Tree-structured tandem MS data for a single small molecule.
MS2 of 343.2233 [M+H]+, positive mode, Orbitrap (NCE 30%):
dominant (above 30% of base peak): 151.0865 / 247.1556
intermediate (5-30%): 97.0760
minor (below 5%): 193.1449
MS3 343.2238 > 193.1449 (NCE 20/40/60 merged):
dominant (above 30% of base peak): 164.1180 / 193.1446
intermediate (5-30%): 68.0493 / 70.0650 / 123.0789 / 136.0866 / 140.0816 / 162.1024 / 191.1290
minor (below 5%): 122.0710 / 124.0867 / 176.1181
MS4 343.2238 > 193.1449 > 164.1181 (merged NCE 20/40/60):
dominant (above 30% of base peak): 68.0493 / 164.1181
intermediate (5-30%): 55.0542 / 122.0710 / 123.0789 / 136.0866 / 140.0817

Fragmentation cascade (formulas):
C18H27N6O+ -(C8H10N2O)-> C10H17N4+ -(CH3N)-> C9H14N3+
{"formula": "C18H26N6O", "smiles": "Cc1cc(C)n(CCC(=O)N2CCCC(c3n[nH]c(C4CC4)n3)C2)n1", "name": "1-[3-(5-CYCLOPROPYL-4H-1,2,4-TRIAZOL-3-YL)PIPERIDIN-1-YL]-3-(3,5-DIMETHYL-1H-PYRAZOL-1-YL)PROPAN-1-ONE"}
